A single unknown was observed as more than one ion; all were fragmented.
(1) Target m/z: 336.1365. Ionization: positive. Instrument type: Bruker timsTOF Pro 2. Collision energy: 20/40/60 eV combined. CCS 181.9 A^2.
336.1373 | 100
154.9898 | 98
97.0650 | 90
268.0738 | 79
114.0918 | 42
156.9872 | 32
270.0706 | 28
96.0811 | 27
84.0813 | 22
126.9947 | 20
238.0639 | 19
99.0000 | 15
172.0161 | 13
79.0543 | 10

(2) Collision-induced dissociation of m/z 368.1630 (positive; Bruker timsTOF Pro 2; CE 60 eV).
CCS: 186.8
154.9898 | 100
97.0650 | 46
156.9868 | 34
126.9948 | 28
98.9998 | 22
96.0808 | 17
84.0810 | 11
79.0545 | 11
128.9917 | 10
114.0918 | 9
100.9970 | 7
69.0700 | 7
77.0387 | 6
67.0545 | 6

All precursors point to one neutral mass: 367.1554 from 336.1365 as [M+H-CH3OH]+, 367.1557 from 368.1630 as [M+H]+.
Provide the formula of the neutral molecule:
C19H26ClNO4
Q: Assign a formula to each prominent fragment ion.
from the [M+H-CH3OH]+ precursor, 268.0738 C13H15ClNO3+; 154.9898 C7H4ClO2+; 114.0918 C6H12NO+; 97.0650 C6H9O+; 96.0811 C6H10N+
Assigned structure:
COC1(CNC(=O)c2cc(Cl)ccc2OC2CCCC2)CCOCC1
